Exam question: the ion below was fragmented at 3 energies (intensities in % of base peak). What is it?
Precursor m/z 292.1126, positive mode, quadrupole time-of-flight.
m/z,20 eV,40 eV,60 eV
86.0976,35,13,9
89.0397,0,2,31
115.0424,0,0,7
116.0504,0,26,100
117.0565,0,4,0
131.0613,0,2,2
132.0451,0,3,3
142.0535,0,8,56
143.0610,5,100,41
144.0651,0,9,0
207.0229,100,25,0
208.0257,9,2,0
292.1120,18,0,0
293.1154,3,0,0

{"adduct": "[M+H]+", "formula": "C14H17N3O2S", "smiles": "n1cc(NS(=O)(=O)N2CCCCC2)cc2ccccc12"}
